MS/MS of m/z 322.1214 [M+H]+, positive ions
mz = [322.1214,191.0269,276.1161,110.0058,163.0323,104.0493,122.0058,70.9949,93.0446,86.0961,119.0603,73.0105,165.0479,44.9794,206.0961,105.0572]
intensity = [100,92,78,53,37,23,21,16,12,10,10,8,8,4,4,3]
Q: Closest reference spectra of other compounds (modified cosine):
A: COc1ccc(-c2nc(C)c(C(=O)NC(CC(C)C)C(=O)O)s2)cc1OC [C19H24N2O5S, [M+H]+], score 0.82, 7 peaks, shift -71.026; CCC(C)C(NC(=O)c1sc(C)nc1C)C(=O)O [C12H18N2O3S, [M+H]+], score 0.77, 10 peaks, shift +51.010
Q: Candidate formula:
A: C15H19N3O3S
Q: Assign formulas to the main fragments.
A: 276.1161 C14H18N3OS+; 191.0269 C9H7N2OS+; 163.0323 C8H7N2S+; 110.0058 C5H4NS+; 86.0961 C5H12N+
Q: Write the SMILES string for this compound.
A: Cc1nc(-n2cccc2)sc1C(=O)NC(CC(C)C)C(=O)O
Q: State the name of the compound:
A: EiM08-09945
Q: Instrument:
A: Orbitrap ID-X
Q: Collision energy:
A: NCE 20/30/60 merged
